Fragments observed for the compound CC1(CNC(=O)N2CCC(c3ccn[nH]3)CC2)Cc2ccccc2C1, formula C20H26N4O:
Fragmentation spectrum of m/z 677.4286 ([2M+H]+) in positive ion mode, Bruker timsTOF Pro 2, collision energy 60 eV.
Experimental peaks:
178.097 (100, C9H12N3O+), 152.120 (32), 135.091 (18, C8H11N2+), 137.073 (3, C7H9N2O+)
Ion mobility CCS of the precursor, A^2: 255.1
